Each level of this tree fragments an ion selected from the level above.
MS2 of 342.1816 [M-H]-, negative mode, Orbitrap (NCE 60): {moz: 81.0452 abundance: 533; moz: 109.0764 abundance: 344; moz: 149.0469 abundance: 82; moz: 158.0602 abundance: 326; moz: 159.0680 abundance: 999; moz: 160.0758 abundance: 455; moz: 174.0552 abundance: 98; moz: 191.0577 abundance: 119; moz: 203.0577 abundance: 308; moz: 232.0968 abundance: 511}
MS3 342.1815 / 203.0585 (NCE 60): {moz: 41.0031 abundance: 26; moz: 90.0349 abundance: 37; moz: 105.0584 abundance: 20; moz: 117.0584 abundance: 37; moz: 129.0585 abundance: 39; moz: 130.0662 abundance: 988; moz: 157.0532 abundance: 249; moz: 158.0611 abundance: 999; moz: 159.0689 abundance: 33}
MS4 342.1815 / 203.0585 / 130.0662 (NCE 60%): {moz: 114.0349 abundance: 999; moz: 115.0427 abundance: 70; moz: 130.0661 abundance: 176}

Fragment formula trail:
C19H24N3O3-, minus C8H15N2 gives C11H9NO3-, minus C2HO3 gives C9H8N-
FORMULA: C19H25N3O3
SMILES: C(C)n1ncc(C2C(C(=O)OCC)=C(C)NC3=C2C(=O)CCC3)c1C
